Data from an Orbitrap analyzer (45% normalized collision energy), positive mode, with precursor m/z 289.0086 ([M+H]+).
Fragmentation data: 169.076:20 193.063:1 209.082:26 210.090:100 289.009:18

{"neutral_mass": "288.0011", "precursor_ion": "C12H10BrN4+", "fragments": "210.090 C12H10N4+, 209.082 C12H9N4+", "neutral_losses": "Br (a bromine radical) to 210.090; BrH (hydrogen bromide) to 209.082", "formula": "C12H9BrN4", "rdbe": "10", "class": "Organoheterocyclic compounds > Indoles and derivatives", "np_class": "Alkaloids > Histidine alkaloids > Imidazole alkaloids", "groups": "aniline nitrogen; benzene ring; indole; pyrimidine; aryl bromide", "smiles": "Nc1nccc(-c2c[nH]c3ccc(Br)cc23)n1", "name": "4-(5-bromo-1H-indol-3-yl)pyrimidin-2-amine"}
